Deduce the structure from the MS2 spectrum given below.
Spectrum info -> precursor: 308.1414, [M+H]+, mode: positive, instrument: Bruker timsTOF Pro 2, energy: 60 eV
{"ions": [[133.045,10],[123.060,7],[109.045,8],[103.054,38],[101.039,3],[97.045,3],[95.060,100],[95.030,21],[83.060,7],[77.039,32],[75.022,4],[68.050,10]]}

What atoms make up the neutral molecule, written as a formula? C15H18FN3O3. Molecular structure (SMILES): Cc1cnn(CC(=O)NCC(O)COc2ccc(F)cc2)c1.
